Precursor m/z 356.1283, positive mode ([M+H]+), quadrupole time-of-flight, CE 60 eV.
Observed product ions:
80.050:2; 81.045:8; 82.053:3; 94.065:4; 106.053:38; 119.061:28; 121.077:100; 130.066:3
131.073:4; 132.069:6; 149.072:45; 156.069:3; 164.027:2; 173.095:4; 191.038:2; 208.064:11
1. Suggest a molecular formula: C18H18ClN5O
2. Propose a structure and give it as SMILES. Cc1[nH]nc(NC(=O)C2CCn3ccnc3C2)c1-c1ccc(Cl)cc1
